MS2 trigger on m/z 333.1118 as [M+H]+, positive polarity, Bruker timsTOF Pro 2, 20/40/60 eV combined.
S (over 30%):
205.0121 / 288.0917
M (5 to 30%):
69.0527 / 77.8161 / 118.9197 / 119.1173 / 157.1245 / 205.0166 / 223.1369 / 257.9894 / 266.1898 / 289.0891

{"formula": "C16H17ClN4O2", "fragments": "205.0166 C10H6ClN2O+", "smiles": "c1cccc(-n2ccc(C(=O)NC3(C(N)=O)CCCC3)n2)c1Cl"}
